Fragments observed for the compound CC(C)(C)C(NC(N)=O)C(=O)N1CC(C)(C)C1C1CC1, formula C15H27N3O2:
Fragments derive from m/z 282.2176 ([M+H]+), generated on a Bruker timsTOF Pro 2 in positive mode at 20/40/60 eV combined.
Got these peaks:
86.097:83 109.102:3 126.129:4 129.103:100 157.098:94 239.212:8 282.218:16
Ion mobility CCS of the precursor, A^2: 166.3
